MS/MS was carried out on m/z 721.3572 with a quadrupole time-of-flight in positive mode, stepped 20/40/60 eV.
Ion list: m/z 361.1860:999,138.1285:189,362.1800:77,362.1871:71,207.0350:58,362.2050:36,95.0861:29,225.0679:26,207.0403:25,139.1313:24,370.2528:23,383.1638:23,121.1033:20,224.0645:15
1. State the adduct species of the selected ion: [2M+H]+
2. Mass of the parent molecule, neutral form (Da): 360.1762
3. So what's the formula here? C19H22F2N4O
4. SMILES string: O=C(NC1CCC2CNCCC2C1)c1ccn(-c2ccc(F)cc2F)n1
